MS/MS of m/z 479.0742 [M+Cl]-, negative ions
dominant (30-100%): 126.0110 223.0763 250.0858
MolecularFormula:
C23H19ClF2N2O3
Assigned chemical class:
Benzenoids > Benzene and substituted derivatives > Benzoyl derivatives
Assigned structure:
O=C(Nc1ccc(Cl)cc1)C1CN(C(=O)c2cccc(-c3ccco3)c2)CC(F)(F)C1
MS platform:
Orbitrap ID-X
Collision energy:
NCE 60
